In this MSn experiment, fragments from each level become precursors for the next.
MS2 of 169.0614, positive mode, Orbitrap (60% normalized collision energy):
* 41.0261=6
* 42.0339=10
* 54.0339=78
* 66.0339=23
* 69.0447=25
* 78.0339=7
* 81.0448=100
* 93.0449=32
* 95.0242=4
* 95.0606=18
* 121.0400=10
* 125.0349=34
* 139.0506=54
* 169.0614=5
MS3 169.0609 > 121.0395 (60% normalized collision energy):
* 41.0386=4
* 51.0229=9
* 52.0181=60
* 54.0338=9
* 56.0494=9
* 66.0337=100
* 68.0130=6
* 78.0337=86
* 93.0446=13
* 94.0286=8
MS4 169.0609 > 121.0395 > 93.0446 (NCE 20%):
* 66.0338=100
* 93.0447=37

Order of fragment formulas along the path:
C7H9N2O3+ -(CH4O2)-> C6H5N2O+ -(CO)-> C5H5N2+
- which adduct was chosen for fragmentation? [M+H]+
- State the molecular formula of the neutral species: C7H8N2O3
- SMILES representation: O=C(O)c1cnc2n1CCOC2
